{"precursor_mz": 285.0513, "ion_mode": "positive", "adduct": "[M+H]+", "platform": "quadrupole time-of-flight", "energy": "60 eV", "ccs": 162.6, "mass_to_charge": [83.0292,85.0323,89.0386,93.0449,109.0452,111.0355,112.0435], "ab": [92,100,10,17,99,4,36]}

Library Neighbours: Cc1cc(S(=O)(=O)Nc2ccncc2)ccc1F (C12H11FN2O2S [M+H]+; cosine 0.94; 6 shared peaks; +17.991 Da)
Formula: C12H10F2N2O2S
Precursor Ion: C12H11F2N2O2S+
Fragments: 111.0355 C5H4FN2+; 109.0452 C7H6F+; 93.0449 C5H5N2+; 89.0386 C7H5+
Smiles: c1(NS(=O)(=O)c2ccc(F)c(C)c2)ccncc1F
